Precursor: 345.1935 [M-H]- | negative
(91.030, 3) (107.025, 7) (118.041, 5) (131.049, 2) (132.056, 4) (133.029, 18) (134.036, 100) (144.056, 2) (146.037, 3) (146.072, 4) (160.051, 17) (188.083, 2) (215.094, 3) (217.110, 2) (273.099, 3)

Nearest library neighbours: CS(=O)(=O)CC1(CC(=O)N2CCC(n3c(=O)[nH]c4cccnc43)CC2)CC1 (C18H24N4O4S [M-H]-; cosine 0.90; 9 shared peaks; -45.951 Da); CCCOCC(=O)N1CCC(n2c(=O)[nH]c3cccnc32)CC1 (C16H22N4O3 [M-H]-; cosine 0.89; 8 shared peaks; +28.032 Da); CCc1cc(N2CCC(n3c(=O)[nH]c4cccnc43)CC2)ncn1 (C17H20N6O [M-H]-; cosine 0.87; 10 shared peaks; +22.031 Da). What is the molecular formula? C18H26N4O3. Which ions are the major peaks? 160.051 C8H6N3O-, 146.072 C8H8N3-, 134.036 C6H4N3O-, 132.056 C7H6N3-, 118.041 C6H4N3-. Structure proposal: CC(C)C(OCC)C(=O)N1CCC(n2c(=O)[nH]c3cccnc32)CC1. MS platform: Bruker timsTOF Pro 2. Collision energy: 60 eV. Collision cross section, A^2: 189.2.
